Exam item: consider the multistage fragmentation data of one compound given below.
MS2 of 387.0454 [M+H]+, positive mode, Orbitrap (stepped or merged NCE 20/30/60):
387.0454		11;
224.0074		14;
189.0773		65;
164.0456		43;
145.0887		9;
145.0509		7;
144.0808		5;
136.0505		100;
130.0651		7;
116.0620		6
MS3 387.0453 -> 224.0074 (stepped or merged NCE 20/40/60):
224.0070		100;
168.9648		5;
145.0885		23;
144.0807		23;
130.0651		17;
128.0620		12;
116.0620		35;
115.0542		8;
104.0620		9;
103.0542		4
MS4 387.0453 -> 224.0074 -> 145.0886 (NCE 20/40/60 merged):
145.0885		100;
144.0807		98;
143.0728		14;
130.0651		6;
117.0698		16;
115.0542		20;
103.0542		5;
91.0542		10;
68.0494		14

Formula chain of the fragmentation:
C17H16BrN4O2+ -(C7H5N3O2)-> C10H11BrN+ -(Br)-> C10H11N+
1. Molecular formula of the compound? C17H15BrN4O2
2. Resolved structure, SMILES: O=C(c1ccc2[nH]cnc2n1)N1CCOC(c2ccc(Br)cc2)C1
